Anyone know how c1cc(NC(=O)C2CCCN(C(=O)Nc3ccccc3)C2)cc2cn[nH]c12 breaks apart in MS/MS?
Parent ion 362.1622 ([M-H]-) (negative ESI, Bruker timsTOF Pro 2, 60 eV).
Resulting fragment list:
m/z (Th)|Relative|label
243.1235|61|C13H15N4O-
215.1191|48|C13H15N2O-
158.0359|111|C8H4N3O-
132.0567|1000|C7H6N3-
131.0488|115|
105.0456|137|C6H5N2-
104.0511|117|C7H6N-
103.0425|73|C7H5N-
